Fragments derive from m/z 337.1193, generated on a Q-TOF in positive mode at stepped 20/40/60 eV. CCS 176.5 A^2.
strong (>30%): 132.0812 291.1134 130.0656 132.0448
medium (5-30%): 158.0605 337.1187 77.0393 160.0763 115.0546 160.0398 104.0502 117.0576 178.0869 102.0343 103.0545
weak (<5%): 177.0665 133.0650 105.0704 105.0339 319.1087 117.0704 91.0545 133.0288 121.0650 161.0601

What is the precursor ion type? [M+H]+
Neutral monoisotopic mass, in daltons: 336.1110
Can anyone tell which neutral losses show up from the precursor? CH2O2 (formic acid (or H2O + CO)) to 291.1134
Formula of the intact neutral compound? C19H16N2O4
Write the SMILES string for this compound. O=C(O)C1CN(C(=O)Cc2noc3ccccc23)Cc2ccccc21
